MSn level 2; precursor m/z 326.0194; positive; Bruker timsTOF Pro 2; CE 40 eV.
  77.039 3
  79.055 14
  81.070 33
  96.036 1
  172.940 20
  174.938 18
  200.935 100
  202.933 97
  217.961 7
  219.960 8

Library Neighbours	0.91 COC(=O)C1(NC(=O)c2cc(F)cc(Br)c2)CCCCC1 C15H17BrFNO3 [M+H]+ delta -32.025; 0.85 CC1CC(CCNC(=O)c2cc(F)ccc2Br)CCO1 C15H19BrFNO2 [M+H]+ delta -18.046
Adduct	[M+H-NH3]+
Formula	C14H16BrFN2O2
Fragments	200.935 C7H3BrFO+; 172.940 C6H3BrF+; 81.070 C6H9+
Diagnostic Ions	77.039 = phenyl
Smiles	C1CCCC1(CNC(=O)c1cc(F)cc(Br)c1)C(N)=O
